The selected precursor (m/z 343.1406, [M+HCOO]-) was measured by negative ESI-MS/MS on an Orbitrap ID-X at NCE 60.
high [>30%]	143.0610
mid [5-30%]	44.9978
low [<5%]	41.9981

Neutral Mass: 298.1430
Formula: C16H18N4O2
Smiles: O=C(NCC(=O)N1CCCC1)Nc1ccc2cnccc2c1
